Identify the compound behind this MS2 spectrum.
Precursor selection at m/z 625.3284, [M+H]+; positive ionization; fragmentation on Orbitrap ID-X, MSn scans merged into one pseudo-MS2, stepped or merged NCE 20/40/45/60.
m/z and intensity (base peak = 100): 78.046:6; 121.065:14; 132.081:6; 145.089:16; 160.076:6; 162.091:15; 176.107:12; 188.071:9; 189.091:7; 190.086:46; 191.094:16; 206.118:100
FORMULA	C38H44N2O6
SMILES	COc1ccc(CC2c3cc(Oc4cc(CC5c6cc(OC)c(OC)cc6CCN5C)ccc4O)c(OC)cc3CCN2C)cc1
NAME	Neferine
